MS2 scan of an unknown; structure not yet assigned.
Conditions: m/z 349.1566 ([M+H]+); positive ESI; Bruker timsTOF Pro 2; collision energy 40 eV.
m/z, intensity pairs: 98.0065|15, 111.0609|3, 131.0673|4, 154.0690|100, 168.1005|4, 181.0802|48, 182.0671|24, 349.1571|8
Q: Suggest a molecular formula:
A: C16H23F3N2OS
Q: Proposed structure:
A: CC(C)(C)c1nc(CC(=O)NC2CCC(C(F)(F)F)CC2)cs1
Q: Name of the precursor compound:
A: 2-(2-tert-butyl-1,3-thiazol-4-yl)-N-[4-(trifluoromethyl)cyclohexyl]acetamide
